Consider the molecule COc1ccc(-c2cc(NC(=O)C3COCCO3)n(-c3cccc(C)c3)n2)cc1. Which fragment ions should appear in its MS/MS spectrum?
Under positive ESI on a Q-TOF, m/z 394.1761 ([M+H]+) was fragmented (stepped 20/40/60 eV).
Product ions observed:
* mz 132.070 abundance 3
* mz 133.073 abundance 3
* mz 134.061 abundance 2
* mz 237.125 abundance 3
* mz 263.113 abundance 4
* mz 265.123 abundance 3
* mz 280.146 abundance 29 label C17H18N3O+
* mz 291.109 abundance 2
* mz 304.146 abundance 2 label C19H18N3O+
* mz 306.125 abundance 20 label C18H16N3O2+
* mz 366.183 abundance 8 label C21H24N3O3+
* mz 394.179 abundance 100 label C22H24N3O4+
